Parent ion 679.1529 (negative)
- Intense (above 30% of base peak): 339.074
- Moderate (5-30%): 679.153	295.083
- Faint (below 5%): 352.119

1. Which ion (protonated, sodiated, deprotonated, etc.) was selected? [2M-H]-
2. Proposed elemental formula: C16H12N4O5
3. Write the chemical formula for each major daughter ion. 339.074 C16H11N4O5-, 295.083 C15H11N4O3-
4. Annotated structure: Cc1ccc(NC(=O)c2cc(C(=O)O)cc([N+](=O)[O-])c2)c2[nH]ncc12
5. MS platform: Bruker timsTOF Pro 2
6. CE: 20 eV
7. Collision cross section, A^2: 260.0
